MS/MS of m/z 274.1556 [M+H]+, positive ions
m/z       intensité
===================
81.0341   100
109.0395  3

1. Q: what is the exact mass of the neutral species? 273.1477
2. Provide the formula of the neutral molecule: C15H19N3O2
3. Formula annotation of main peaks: 109.0395 C5H5N2O+; 81.0341 C5H5O+
4. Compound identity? N-cyclopentyl-N-[(furan-2-yl)methyl]-3-methyl-1H-pyrazole-5-carboxamide
5. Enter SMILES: C1CCCC1N(Cc1ccco1)C(=O)c1cc(C)n[nH]1
6. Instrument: Bruker timsTOF Pro 2
7. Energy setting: 40 eV
8. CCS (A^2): 169.6
